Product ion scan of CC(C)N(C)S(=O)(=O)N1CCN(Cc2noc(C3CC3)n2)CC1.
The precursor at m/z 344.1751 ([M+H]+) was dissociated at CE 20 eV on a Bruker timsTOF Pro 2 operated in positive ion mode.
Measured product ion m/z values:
# ProductMz,I
86.097,4
97.076,3
163.054,11
203.061,26
207.125,23
234.128,100
271.087,90
344.176,24
CCS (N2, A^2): 182.5
